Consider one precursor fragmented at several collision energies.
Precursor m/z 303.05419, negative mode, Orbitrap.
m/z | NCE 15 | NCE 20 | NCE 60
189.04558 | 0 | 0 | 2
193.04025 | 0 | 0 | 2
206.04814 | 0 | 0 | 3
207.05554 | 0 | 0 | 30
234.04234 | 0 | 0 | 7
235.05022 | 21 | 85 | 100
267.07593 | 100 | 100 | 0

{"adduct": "[M+Cl]-", "fragments": "235.05022 C14H7N2O2-, 207.05554 C13H7N2O-", "formula": "C15H12N2O3", "smiles": "COC(=O)c1[nH]c(=O)c2ccccc2c1-c1ccc[nH]1", "name": "methyl 1-oxo-4-(1H-pyrrol-2-yl)-2H-isoquinoline-3-carboxylate"}
